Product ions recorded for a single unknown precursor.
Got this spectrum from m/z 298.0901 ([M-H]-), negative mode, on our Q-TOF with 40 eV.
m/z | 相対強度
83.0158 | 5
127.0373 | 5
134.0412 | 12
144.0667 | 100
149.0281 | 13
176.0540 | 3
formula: C14H15F2NO4
groups: carboxylic acid, amide, benzene ring, morpholine, aryl fluoride
smiles: O=C(O)CC1COCCN1C(=O)Cc1c(F)cccc1F
name: 2-{4-[2-(2,6-difluorophenyl)acetyl]morpholin-3-yl}acetic acid
